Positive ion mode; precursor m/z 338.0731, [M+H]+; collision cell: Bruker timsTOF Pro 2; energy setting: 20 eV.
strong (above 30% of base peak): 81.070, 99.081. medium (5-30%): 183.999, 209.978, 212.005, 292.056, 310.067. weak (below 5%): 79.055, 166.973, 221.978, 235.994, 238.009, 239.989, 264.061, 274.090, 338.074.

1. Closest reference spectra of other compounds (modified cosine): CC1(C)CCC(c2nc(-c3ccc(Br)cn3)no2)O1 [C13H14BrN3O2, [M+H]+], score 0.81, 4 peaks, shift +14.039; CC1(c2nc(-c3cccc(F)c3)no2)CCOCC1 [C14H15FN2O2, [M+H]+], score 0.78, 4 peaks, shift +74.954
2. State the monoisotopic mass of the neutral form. 337.0652
3. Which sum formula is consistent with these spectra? C15H16ClN3O2S
4. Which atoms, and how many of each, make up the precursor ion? C15H17ClN3O2S+
5. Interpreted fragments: 212.005 C8H7ClN3S+, 99.081 C6H11O+, 81.070 C6H9+, 79.055 C6H7+
6. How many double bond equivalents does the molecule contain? 9
7. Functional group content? amide, benzene ring, aryl chloride
8. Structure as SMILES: c1(-c2nnsc2Cl)cccc(NC(=O)C2CCC(CC)O2)c1
